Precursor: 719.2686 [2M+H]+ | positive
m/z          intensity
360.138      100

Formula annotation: C18H21N3O3S
MS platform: Bruker timsTOF Pro 2
Energy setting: 20 eV
Collision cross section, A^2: 249.5
